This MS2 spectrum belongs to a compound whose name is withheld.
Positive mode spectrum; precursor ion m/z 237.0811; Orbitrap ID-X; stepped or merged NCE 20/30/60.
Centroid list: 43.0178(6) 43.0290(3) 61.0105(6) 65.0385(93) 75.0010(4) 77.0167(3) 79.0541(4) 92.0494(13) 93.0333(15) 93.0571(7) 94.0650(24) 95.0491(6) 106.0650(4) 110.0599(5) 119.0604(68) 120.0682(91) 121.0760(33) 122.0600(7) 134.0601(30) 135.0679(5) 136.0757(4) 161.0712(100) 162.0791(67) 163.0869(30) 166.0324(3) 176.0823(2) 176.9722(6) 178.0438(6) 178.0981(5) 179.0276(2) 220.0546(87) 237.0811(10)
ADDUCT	[M+H]+
NEUTRAL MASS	236.0732
PRECURSOR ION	C10H13N4OS+
FRAGMENTS	220.0546 C10H10N3OS+; 162.0791 C9H10N2O+; 161.0712 C9H9N2O+; 120.0682 C7H8N2+; 119.0604 C7H7N2+
NEUTRAL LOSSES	H3N (ammonia) to 220.0546
FORMULA	C10H12N4OS
RDBE	7
CLASS	Benzene and substituted derivatives / Anilides
GROUPS	amide; benzene ring
SMILES	CC(=O)Nc1ccc(C=NNC(N)=S)cc1
NAME	Thiacetazone
